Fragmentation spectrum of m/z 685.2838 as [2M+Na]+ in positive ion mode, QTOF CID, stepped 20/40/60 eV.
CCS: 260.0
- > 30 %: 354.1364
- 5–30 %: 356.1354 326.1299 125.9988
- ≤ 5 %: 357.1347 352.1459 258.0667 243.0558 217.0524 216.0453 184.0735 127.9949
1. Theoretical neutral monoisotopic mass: 331.1467
2. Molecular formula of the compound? C16H21N5OS
3. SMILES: CNC(=O)C(Cc1ccccc1)Sc1nnnn1C1CCCC1
4. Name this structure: 2-[(1-cyclopentyl-1H-1,2,3,4-tetrazol-5-yl)sulfanyl]-N-methyl-3-phenylpropanamide
